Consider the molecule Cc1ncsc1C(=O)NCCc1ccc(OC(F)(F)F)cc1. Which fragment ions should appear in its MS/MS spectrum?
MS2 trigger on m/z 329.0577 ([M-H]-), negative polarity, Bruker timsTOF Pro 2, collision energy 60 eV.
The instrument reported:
strong (>30%): 70.996
medium (5-30%): 84.990 [CF3O-] 98.007 [C4H4NS-]
